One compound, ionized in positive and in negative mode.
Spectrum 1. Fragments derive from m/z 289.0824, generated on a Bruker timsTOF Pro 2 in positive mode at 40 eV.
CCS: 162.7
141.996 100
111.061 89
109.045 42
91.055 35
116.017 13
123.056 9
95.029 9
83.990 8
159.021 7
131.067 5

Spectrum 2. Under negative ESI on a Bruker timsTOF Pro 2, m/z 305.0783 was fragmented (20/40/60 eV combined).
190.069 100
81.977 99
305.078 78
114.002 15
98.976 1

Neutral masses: 306.0857 from 289.0824 as [M+H-H2O]+; 306.0856 from 305.0783 as [M-H]-.
Molecular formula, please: C12H16F2N2O3S
Which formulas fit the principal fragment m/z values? from the [M-H]- precursor, 190.069 C8H10F2NO2-; 114.002 C4H4NOS-
What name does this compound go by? N-[(4,4-difluoro-1-hydroxycyclohexyl)methyl]-3-methoxy-1,2-thiazole-5-carboxamide
Connectivity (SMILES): COc1cc(C(=O)NCC2(O)CCC(F)(F)CC2)sn1
